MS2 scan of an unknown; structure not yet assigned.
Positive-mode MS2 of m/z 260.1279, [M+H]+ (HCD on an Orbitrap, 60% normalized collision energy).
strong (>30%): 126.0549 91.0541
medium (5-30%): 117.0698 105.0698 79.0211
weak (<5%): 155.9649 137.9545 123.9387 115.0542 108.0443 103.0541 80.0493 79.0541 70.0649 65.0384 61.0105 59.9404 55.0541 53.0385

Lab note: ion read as [M+H]+, so M = 260.1279 - 1.0073 = 259.1206 Da.
How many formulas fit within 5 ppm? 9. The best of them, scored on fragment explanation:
C13H19F2NS 0.0 ppm, 61%
C15H17NO3 -0.8 ppm, 93%
C9H18N5O2P +3.1 ppm, 93%
C8H17N7OS -3.5 ppm, 61%
Fragment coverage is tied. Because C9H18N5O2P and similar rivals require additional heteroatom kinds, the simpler C15H17NO3 is chosen (-0.8 ppm; RDBE 8).
Main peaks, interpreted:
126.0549 C6H8NO2+, loss of C9H10O
117.0698 C9H9+, loss of C6H9NO3
105.0698 C8H9+, loss of C7H9NO3
91.0541 C7H7+, loss of C8H11NO3; benzyl/tropylium
Putative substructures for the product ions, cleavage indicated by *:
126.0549 *n1ccc(=O)c(O)c1C
117.0698 *CC(*)Cc1ccccc1
105.0698 *C(*)Cc1ccccc1
91.0541 *Cc1ccccc1
Record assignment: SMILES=C(c1ccccc1)C(CO)n1ccc(=O)c(O)c1C; formula=C15H17NO3
